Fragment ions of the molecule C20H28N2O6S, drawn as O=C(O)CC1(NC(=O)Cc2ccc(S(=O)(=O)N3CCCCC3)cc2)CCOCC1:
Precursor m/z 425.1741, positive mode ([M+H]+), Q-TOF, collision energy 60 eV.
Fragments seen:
71.0489	154	C4H7O+
79.0543	179	C6H7+
83.0489	110	C5H7O+
84.0808	999	C5H10N+
89.0386	157	C7H5+
91.0545	102	C7H7+
97.0649	112	C6H9O+
100.0760	226	C5H10NO+
106.0652	188	C7H8N+
107.0490	85	C7H7O+
113.0597	118	C6H9O2+
116.0496	127	C8H6N+
117.0335	103	C8H5O+
125.0597	115	C7H9O2+
134.0605	378	C8H8NO+
174.1282	925	C12H16N+
